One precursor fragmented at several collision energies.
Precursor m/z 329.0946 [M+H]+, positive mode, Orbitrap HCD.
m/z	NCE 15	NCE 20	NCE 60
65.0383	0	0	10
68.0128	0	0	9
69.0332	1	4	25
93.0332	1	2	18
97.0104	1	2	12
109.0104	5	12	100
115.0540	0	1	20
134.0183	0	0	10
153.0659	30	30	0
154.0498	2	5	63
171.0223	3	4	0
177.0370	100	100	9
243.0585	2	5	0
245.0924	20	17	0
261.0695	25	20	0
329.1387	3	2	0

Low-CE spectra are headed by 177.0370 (C10H9OS+); high-CE spectra are headed by 109.0104 (C6H5S+).
Top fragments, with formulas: 261.0695 C13H13N2O2S+; 245.0924 C13H13N2O3+; 177.0370 C10H9OS+; 153.0659 C7H9N2O2+; 109.0104 C6H5S+; 97.0104 C5H5S+; 93.0332 C6H5O+; 69.0332 C4H5O+. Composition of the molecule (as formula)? C17H16N2O3S. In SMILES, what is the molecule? O=C(NCC(c1ccco1)c1cccs1)c1cc(C2CC2)on1.
